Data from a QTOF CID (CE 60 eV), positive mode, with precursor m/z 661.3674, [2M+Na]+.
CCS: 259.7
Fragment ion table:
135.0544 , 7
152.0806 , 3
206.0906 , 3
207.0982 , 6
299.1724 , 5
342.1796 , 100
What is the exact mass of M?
319.1896
For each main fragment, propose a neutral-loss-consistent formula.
342.1796 C17H25N3NaO3+; 299.1724 C16H24N2NaO2+; 135.0544 C7H7N2O+
Give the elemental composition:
C17H25N3O3
Total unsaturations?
7
List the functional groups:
amide, urea, benzene ring, pyrrolidine
Translate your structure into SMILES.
CC(Oc1cccc(C(C)C)c1)C(=O)NC1CCN(C(N)=O)C1
